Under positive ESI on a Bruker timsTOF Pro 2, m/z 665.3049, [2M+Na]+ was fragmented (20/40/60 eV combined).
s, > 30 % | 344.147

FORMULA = C17H23NO5
PRECURSOR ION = C34H46N2NaO10+
